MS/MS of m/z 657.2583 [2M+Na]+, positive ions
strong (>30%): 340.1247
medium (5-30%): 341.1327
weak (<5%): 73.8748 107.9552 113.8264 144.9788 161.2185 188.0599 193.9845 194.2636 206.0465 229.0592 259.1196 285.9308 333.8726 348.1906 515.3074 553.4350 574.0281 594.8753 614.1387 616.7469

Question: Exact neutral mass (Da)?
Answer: 317.1351
Question: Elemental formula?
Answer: C14H18F3N3O2
Question: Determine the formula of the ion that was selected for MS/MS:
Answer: C28H36F6N6NaO4+
Question: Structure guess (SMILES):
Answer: O=C(NCc1ncccc1O)C1CCCN(CC(F)(F)F)C1
Question: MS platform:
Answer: Bruker timsTOF Pro 2
Question: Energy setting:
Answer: 60 eV
Question: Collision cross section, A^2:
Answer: 245.6
